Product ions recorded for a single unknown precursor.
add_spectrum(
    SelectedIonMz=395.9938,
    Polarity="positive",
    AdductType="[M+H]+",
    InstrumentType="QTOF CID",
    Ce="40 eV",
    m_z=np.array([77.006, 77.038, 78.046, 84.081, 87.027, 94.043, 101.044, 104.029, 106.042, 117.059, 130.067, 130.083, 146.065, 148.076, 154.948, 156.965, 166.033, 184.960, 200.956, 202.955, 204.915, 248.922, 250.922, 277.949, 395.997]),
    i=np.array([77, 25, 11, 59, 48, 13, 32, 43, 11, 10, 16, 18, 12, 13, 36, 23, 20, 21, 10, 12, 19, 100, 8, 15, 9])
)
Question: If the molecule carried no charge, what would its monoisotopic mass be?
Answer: 394.9861
Question: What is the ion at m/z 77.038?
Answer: C6H5+
Question: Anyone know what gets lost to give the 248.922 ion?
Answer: C6H13NOS
Question: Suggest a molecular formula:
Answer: C13H18BrNO4S2
Question: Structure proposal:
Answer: COc1ccc(Br)cc1S(=O)(=O)N1CCS(=O)CC(C)C1
